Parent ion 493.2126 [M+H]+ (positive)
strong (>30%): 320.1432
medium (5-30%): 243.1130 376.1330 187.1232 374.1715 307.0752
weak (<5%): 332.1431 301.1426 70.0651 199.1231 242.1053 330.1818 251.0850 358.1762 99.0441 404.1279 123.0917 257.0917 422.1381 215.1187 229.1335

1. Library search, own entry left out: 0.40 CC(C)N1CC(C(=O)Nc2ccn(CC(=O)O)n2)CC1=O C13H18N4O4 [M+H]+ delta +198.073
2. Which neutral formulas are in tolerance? C14H31F6N6O4P (+0.9 ppm), C23H32N4O6S (+2.2 ppm), C22H43Cl2FO2S2 (-2.5 ppm), C26H28F4N2O3 (+3.5 ppm), C18H32F4N4O5S (+4.8 ppm); 149 CHNOPSFCl formulas within 5 ppm
3. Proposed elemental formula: C23H32N4O6S
4. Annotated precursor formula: C23H33N4O6S+
5. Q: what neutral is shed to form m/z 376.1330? C5H11NO2
6. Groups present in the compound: amide; lactam; aniline nitrogen; sulfonamide; benzene ring; piperidine; pyrrolidine
7. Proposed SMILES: C12CCCCN1c1ccc(S(=O)(=O)N3CCCC3)cc1N(CC(=O)NCC1COCCO1)C2=O
8. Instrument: Orbitrap ID-X
9. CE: NCE 30
